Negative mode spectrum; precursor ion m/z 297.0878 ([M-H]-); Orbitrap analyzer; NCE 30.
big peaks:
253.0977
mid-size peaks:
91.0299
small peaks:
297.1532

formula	C16H14N2O4
rdbe	11
groups	carboxylic acid, benzene ring, pyridine
smiles	CC(C)c1ccc2oc3nc(N)c(C(=O)O)cc3c(=O)c2c1
name	amlexanox
